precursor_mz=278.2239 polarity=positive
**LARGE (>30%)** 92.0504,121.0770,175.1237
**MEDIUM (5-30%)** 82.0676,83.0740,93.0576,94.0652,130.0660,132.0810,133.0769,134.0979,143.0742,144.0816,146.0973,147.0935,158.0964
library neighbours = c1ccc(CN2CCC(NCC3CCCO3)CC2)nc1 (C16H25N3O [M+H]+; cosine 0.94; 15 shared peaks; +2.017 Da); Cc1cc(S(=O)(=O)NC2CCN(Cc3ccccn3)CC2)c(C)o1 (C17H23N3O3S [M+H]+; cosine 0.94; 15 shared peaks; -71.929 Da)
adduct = [M+H]+
formula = C16H27N3O
fragments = 175.1237 C11H15N2+; 147.0935 C9H11N2+; 144.0816 C10H10N+; 134.0979 C9H12N+; 132.0810 C9H10N+; 121.0770 C7H9N2+; 92.0504 C6H6N+; 83.0740 C5H9N+
smiles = CCC(C)(O)CNC1CCN(Cc2ccccn2)CC1
instrument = Bruker timsTOF Pro 2
collision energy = 40 eV
